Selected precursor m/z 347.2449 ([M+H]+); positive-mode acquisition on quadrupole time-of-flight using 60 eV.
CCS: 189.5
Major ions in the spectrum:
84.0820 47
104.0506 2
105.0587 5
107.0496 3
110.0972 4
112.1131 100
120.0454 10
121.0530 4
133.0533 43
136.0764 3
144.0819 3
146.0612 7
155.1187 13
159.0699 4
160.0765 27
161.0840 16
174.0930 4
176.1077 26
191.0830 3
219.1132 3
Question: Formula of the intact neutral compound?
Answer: C19H30N4O2
Question: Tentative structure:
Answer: O=C(NC1CCCN(CC)C1)NC1CCN(c2ccccc2OC)C1
